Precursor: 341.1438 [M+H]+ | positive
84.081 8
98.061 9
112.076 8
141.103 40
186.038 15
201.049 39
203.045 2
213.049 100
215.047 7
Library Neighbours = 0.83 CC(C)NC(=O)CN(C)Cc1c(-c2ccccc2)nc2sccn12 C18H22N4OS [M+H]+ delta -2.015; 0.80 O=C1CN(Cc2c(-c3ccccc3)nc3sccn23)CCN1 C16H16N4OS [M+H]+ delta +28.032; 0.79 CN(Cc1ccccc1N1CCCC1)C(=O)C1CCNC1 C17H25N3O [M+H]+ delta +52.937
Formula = C18H20N4OS
Smiles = NC(=O)C1CCCN(Cc2c(-c3ccccc3)nc3sccn23)C1
Instrument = Bruker timsTOF Pro 2
Collision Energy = 40 eV
Ccs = 178.7
